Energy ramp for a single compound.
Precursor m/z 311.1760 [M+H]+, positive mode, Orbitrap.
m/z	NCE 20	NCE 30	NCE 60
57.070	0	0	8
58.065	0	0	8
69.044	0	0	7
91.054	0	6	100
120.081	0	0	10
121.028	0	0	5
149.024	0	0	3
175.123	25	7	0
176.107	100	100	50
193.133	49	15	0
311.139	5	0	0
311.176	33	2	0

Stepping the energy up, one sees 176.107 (C11H14NO+) lose its lead to 91.054 (C7H7+).
Fragments: 193.133 C11H17N2O+, 176.107 C11H14NO+, 175.123 C11H15N2+, 120.081 C8H10N+, 91.054 C7H7+
Formula: C19H22N2O2
Smiles: O=C(Cc1ccccc1)NCCCNC(=O)Cc1ccccc1
